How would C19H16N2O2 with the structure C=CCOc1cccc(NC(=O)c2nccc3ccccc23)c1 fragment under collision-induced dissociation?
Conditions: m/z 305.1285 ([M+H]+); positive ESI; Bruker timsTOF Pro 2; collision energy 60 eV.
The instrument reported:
# MZ,Abundance,ion
75.0234,3,C6H3+
77.0390,9,C6H5+
101.0390,23,
128.0501,100,C9H6N+
CCS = 175.7
